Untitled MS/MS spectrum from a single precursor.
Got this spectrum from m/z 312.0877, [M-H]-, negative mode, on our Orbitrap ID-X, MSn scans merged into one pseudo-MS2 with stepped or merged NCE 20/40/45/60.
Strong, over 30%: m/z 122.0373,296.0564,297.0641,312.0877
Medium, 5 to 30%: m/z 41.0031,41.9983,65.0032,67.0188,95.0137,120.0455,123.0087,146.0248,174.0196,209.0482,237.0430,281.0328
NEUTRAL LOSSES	CH3 (a methyl radical) to 297.0641
FORMULA	C17H15NO5
SMILES	COc1cc(OC)cc(C(=O)Nc2ccc3c(c2)COC3=O)c1
